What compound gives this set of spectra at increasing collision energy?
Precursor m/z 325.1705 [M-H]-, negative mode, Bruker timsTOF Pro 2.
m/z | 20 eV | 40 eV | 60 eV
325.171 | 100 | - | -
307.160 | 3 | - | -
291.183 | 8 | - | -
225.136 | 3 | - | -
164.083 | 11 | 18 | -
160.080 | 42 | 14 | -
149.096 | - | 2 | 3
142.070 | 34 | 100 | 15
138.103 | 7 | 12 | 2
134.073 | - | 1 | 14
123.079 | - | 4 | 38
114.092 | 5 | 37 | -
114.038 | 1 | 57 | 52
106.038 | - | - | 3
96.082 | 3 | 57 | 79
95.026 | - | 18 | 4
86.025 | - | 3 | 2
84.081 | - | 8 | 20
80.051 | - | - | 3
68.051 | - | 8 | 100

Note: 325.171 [C15H25N4O2S-] is the top peak at low CE, replaced by 68.051 [C4H6N-] once the energy is high.
Which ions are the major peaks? 164.083 C8H10N3O-; 160.080 C7H14NOS-; 142.070 C7H12NS-; 138.103 C7H12N3-; 134.073 C7H8N3-; 114.092 C6H12NO-; 114.038 C5H8NS-; 96.082 C6H10N-
Suggest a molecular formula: C15H26N4O2S
Candidate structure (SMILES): CC(C)c1nn(C)cc1NC(=O)N(CCO)C1CCSCC1
